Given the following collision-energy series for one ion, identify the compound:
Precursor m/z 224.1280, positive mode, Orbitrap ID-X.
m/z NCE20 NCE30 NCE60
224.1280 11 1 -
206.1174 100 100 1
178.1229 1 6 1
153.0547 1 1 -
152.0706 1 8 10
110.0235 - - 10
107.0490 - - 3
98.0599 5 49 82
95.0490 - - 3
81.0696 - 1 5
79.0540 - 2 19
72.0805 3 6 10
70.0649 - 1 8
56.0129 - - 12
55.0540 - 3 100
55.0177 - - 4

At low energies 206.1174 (C12H16NO2+) dominates the spectrum; 55.0540 (C4H7+) does so at high energies.
{"adduct": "[M+H]+", "fragments": "206.1174 C12H16NO2+; 152.0706 C8H10NO2+; 98.0599 C5H8NO+; 79.0540 C6H7+; 56.0129 C2H2NO+; 55.0540 C4H7+", "formula": "C12H17NO3", "smiles": "O=C(O)C1CC=CCC1C(=O)N1CCCC1"}
